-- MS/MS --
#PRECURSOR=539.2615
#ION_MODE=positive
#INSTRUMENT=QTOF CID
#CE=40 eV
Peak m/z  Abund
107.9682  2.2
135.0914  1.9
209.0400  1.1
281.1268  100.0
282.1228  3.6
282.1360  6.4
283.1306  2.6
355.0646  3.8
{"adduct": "[2M+Na]+", "neutral_mass": "258.1368", "formula": "C15H18N2O2", "name": "1-(cyclopropylmethyl)-N-(2-hydroxyethyl)-1H-indole-2-carboxamide", "smiles": "O=C(NCCO)c1cc2ccccc2n1CC1CC1"}
